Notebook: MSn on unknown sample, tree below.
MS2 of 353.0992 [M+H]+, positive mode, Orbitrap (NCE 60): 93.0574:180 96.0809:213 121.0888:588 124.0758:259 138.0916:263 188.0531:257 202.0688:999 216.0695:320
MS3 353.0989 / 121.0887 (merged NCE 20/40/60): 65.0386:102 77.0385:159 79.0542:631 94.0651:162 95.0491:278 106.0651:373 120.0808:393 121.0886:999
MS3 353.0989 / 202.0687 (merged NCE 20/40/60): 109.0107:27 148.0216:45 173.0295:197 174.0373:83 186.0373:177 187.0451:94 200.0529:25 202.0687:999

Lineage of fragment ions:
C16H21N2O3S2+, minus C8H10NO3S2 gives C8H11N+
C16H21N2O3S2+, minus C4H9NO3S gives C12H12NS+
What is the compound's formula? C16H20N2O3S2. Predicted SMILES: C1CN(C2CS(=O)(=O)CC2O)CCC1c1nc2ccccc2s1.
